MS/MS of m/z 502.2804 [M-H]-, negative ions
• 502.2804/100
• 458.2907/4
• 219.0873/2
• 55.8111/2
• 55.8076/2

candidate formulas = C19H38ClF4N9 (+0.4 ppm), C23H41F4NO6 (+1.3 ppm), C29H37N5O3 (-3.9 ppm); 65 CHNOPSFCl formulas within 5 ppm
formula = C29H37N5O3
fragments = 458.2907 C28H36N5O-
class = Organoheterocyclic compounds > Triazolopyrimidines
smiles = c1(C)cc(C)nc2nc(CC3=C(O)CC(CCc4cc(CC)nc(CC)c4)(C4CCCC4)OC3=O)nn12
name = Filibuvir
instrument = Orbitrap ID-X
collision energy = NCE 20%
